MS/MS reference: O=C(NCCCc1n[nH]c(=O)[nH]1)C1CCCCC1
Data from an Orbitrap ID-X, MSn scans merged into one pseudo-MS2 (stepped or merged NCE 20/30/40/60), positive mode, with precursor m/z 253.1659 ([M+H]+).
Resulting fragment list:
Product m/z	intensity [%]	Ion
253.1658	29	C12H21N4O2+
143.0923	69	C5H11N4O+
126.0660	100	C5H8N3O+
116.0453	8
111.0800	4	C7H11O+
98.0348	9	C3H4N3O+
83.0851	84	C6H11+
55.0540	62	C4H7+
